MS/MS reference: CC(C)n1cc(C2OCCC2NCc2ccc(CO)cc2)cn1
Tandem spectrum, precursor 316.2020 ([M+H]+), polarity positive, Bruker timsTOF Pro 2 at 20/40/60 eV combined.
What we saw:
|m/z|相対強度|
|:---|:---|
|316.202|100|
|121.066|79|
|91.055|51|
|93.070|40|
|77.039|38|
|298.192|38|
|206.128|13|
|195.137|8|
|196.145|7|
|105.071|6|
|118.067|6|
|268.181|6|
Ion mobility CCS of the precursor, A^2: 186.7
